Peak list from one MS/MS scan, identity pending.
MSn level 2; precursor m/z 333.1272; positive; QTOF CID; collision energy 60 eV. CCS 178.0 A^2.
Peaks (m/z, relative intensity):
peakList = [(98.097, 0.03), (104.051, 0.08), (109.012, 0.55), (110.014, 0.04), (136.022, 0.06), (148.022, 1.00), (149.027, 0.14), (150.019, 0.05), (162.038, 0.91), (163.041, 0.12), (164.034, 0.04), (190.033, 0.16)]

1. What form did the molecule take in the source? [M+H]+
2. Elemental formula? C17H20N2O3S
3. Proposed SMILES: O=C(CCc1nc2ccccc2s1)NC1(C(=O)O)CCCCC1
